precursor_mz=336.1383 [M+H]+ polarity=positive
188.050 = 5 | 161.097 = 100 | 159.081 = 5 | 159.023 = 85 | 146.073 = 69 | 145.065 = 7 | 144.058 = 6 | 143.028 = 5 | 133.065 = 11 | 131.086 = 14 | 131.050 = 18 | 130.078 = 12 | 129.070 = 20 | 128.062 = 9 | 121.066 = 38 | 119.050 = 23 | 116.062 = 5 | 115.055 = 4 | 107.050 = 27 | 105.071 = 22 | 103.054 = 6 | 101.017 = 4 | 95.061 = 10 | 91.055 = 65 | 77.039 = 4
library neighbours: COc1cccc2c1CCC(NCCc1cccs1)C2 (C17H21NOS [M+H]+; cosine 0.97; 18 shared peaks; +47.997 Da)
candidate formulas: C12H24ClF2NO5 (-0.2 ppm), C16H21N3O3S (+2.0 ppm), C9H21F3N5O3P (-7.1 ppm), C16H18FN3O4 (+8.6 ppm); 59 CHNOPSFCl formulas within 10 ppm
formula: C16H21N3O3S
smiles: COc1ccccc1C1CCCN1S(=O)(=O)c1cn(C)c(C)n1
instrument: Bruker timsTOF Pro 2
collision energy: 40 eV
ccs: 171.2
